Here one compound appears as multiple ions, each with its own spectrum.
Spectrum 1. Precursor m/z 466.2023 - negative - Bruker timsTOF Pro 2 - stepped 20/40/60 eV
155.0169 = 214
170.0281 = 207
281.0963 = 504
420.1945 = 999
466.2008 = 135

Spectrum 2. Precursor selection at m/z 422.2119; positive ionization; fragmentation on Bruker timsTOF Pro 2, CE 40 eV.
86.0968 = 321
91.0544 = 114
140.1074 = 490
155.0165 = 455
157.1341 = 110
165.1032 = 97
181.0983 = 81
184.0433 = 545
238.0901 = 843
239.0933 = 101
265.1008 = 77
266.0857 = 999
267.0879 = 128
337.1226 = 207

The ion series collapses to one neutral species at 421.2041 from 466.2023 as [M+HCOO]-; 421.2046 from 422.2119 as [M+H]+.
1. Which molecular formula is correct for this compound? C21H31N3O4S
2. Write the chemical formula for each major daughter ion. from the [M+HCOO]- precursor, 420.1945 C21H30N3O4S-, 281.0963 C13H17N2O3S-, 170.0281 C7H8NO2S-, 155.0169 C7H7O2S-
3. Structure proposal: Cc1ccc(S(=O)(=O)N2CCC(C(=O)NCCC(=O)N3CCCCC3)CC2)cc1
